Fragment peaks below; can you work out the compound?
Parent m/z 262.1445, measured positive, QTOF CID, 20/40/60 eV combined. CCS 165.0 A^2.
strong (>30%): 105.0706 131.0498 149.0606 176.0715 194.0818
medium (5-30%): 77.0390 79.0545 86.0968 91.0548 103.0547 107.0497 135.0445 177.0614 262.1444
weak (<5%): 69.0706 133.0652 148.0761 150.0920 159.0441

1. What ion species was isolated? [M+H]+
2. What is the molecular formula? C15H19NO3
3. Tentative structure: CC1(NC(=O)CCc2ccc(C(=O)O)cc2)CCC1
